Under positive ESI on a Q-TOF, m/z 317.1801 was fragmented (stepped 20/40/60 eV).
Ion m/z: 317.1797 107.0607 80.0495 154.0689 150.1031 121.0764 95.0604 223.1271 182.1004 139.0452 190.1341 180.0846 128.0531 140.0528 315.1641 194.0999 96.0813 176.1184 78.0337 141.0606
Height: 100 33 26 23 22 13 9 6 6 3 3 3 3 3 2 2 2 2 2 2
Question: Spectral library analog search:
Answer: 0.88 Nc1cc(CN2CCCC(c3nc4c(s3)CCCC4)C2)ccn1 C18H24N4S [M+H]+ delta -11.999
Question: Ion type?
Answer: [M+H]+
Question: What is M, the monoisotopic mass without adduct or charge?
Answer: 316.1722
Question: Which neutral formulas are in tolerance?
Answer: C17H24N4S (+2.1 ppm), C14H22F2N4O2 (+5.5 ppm), C19H22F2N2 (-7.2 ppm), C9H23ClF2N8 (+8.2 ppm); 22 CHNOPSFCl formulas within 10 ppm
Question: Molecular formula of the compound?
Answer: C17H24N4S
Question: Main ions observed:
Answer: 154.0689 C8H12NS+; 150.1031 C8H12N3+; 121.0764 C7H9N2+; 107.0607 C6H7N2+; 80.0495 C5H6N+
Question: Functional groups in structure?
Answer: tertiary amine, pyridine, piperidine, thiazole
Question: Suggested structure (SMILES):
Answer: c1cc(CN2CCCC(c3nc(C(C)C)cs3)C2)cc(N)n1
